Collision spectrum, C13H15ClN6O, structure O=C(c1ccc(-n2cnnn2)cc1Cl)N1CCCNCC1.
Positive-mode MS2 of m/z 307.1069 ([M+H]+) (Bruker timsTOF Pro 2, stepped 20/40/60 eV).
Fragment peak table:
#1 179.0017 [100]
#2 123.9950 [41]
#3 101.1077 [9]
#4 151.0061 [9]
#5 96.9840 [3]
Collision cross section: 198.7
